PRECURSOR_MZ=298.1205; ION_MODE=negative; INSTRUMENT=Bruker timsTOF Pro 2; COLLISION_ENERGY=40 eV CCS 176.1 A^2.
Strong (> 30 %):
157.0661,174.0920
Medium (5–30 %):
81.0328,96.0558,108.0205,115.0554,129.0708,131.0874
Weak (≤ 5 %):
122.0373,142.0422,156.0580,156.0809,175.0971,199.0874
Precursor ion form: [M-H]-
Anyone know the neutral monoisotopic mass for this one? 299.1270
Which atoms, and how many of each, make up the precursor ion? C16H16N3O3-
Which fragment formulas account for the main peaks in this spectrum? 174.0920 C11H12NO-; 157.0661 C11H9O-; 115.0554 C9H7-
Formula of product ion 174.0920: C11H12NO-
Fragment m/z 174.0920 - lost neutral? C5H4N2O2
Candidate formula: C16H17N3O3
Number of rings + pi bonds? 10
Present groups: carboxylic acid; amide; benzene ring; pyrazole
What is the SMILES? O=C(Nc1ccn(CC(=O)O)n1)C1CC1c1ccccc1C
So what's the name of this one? 2-{3-[2-(2-methylphenyl)cyclopropaneamido]-1H-pyrazol-1-yl}acetic acid
